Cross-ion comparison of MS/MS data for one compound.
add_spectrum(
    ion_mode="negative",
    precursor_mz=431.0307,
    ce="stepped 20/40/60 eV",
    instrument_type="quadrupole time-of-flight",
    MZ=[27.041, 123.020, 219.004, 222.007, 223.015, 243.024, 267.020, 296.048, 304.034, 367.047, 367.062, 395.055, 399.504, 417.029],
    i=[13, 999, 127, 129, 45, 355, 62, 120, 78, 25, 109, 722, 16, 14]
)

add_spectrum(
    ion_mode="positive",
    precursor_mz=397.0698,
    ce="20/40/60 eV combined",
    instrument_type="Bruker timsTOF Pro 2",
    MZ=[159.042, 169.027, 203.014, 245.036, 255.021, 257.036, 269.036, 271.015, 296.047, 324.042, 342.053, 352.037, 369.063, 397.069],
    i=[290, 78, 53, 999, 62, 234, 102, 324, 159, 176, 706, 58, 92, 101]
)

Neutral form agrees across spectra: 396.0613 from 431.0307 as [M+Cl]-, 396.0625 from 397.0698 as [M+H]+.
Molecular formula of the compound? C15H11F3N6O2S
Q: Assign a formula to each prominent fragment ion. from the [M+H]+ precursor, 271.015 C11H6F3N2OS+; 255.021 C11H6F3N2S+; 245.036 C10H8F3N2S+
Inferred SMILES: Cc1sc(NC(=O)c2cn(CC(N)=O)nn2)nc1-c1c(F)cc(F)cc1F
